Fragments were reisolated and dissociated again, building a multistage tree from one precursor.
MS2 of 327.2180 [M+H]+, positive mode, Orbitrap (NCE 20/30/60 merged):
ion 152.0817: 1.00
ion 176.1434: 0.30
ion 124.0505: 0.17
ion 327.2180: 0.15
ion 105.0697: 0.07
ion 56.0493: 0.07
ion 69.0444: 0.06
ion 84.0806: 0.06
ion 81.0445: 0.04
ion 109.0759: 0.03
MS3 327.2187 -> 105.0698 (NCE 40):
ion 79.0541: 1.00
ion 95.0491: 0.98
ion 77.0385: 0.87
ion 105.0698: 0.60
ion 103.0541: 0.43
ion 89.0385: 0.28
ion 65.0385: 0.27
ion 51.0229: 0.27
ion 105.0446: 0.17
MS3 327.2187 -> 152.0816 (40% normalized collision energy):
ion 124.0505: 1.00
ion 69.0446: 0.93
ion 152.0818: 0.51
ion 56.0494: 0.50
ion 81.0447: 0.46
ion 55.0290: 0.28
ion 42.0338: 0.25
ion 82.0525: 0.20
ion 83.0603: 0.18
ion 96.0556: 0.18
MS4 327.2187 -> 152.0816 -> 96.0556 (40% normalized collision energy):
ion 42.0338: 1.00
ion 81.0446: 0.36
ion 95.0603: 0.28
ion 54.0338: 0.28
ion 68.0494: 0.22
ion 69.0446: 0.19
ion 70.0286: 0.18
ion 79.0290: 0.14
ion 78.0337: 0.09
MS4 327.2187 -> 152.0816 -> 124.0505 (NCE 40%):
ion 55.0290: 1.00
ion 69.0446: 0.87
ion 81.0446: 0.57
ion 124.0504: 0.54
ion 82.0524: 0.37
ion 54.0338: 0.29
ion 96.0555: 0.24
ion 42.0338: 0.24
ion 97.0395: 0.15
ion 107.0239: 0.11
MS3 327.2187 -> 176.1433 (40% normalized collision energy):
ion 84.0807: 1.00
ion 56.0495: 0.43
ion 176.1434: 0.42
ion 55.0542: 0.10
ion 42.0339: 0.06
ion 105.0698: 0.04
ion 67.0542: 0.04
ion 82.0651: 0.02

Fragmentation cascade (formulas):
C19H27N4O+ -(C11H18N4O)-> C8H9+
C19H27N4O+ -(C12H17N)-> C7H10N3O+ -(C3H4O)-> C4H6N3+
C19H27N4O+ -(C12H17N)-> C7H10N3O+ -(C2H4)-> C5H6N3O+
C19H27N4O+ -(C7H9N3O)-> C12H18N+
Molecular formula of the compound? C19H26N4O
Putative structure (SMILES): CCc1nn(C)cc1NC(=O)N1CCC(c2ccccc2C)CC1
